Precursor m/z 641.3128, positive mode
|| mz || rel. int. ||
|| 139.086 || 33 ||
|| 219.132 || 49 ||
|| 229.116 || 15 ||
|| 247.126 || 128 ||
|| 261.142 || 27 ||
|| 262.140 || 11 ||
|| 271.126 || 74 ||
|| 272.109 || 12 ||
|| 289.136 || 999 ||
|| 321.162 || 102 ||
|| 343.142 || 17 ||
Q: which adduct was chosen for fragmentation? [2M+H]+. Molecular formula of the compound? C17H21FN2O3. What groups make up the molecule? amide; lactam; methoxy; benzene ring; pyrrolidine; aryl fluoride. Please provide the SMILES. COC(C)(C(=O)N1C2CCC1CC(=O)NC2)c1ccccc1F. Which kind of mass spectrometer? Bruker timsTOF Pro 2. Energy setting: 40 eV. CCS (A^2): 238.6.
